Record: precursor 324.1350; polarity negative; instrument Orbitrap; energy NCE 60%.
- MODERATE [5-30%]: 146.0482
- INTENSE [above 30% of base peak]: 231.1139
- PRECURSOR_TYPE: [M-H]-
- Formula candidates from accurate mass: C15H23ClF3NO (+0.8 ppm), C18H19N3O3 (-1.1 ppm), C13H22F3N3OS (-4.0 ppm); 19 CHNOPSFCl formulas within 5 ppm
- Neutral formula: C18H19N3O3
- Identify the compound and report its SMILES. Cc1cc(NC(=O)CC(C)C)cc(-c2nc3ncccc3o2)c1O
